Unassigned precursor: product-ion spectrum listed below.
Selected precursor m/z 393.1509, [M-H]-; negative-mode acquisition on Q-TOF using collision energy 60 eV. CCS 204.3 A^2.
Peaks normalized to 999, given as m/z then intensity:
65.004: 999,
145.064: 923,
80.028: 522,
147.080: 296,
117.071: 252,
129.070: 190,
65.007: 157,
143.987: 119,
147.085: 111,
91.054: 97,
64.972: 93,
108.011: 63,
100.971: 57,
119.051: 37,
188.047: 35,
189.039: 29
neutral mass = 394.1562
precursor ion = C19H25N2O5S-
fragments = 145.064 C10H9O-; 143.987 C5H4O3S-; 129.070 C10H9-; 117.071 C9H9-; 80.028 C5H4O-
formula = C19H26N2O5S
rdbe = 8
groups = amide; alcohol; sulfonamide; benzene ring; furan
smiles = CN(C)S(=O)(=O)c1cc(C(=O)NCC(CO)Cc2ccc(C)cc2)oc1C
